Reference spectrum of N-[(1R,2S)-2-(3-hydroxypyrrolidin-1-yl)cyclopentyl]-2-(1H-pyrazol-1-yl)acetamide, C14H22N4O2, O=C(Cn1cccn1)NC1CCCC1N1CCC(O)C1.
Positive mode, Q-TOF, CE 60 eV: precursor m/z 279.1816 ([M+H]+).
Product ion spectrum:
Large: [81.0451 [C4H5N2+]]
Medium: [84.0820 [C5H10N+]; 96.0810 [C6H10N+]]
Small: [67.0547 [C5H7+]; 126.0658 [C5H8N3O+]; 136.1128 [C9H14N+]; 154.1243 [C9H16NO+]]
